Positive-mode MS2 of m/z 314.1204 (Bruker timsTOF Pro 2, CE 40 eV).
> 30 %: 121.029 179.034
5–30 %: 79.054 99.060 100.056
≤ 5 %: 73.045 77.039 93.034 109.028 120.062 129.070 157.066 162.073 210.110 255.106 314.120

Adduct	[M+H]+
Neutral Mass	313.1126
Precursor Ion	C15H18F2NO4+
Fragments	179.034 C9H7O4+; 121.029 C7H5O2+; 100.056 C5H7FN+
Diagnostic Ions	77.039 = phenyl
Formula	C15H17F2NO4
Rdbe	7
Groups	carboxylic acid, amide, benzene ring, piperidine
Smiles	O=C(O)COc1ccc(C(=O)N2CCC(C(F)F)CC2)cc1
